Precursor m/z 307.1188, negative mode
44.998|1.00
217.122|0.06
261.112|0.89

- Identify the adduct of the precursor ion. [M+HCOO]-
- Monoisotopic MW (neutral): 262.1205
- Which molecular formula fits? C15H18O4
- Interpreted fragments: 217.122 C14H17O2-, 44.998 CHO2-
- Assign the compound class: Terpene lactones
- Assign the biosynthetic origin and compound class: Terpenoids > Sesquiterpenoids
- Top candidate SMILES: C12CC3C(C)=CC(=O)C(O)C3(C)CC1OC(=O)C2=C
- Molecule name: 8-hydroxy-5,8a-dimethyl-3-methylidene-3a,4,4a,8,9,9a-hexahydrobenzo[f][1]benzofuran-2,7-dione
- In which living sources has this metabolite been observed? Helianthus grosseserratus
- MS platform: Orbitrap ID-X
- Collision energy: 20% (normalized)
